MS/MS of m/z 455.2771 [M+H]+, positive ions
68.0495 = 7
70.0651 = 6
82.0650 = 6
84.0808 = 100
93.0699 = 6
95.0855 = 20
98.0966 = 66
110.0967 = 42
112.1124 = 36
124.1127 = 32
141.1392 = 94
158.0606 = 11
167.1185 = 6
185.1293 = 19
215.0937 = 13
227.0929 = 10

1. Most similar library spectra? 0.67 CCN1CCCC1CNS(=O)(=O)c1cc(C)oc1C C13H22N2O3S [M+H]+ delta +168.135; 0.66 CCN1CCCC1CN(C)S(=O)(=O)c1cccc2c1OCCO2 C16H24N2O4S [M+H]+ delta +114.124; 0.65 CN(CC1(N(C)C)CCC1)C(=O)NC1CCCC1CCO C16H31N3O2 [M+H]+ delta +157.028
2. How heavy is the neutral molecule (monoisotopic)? 454.2692
3. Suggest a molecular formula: C24H34N6O3
4. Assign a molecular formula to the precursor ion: C24H35N6O3+
5. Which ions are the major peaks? 141.1392 C8H17N2+; 112.1124 C7H14N+; 110.0967 C7H12N+; 98.0966 C6H12N+; 84.0808 C5H10N+
6. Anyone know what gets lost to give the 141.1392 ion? C16H18N4O3
7. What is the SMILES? Cc1ccc2c(c1)c(=O)n(C)c1nnc(CN3CCCCC3C(C)NC(=O)OC(C)(C)C)n21
8. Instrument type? Bruker timsTOF Pro 2
9. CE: 60 eV
10. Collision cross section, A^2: 215.4
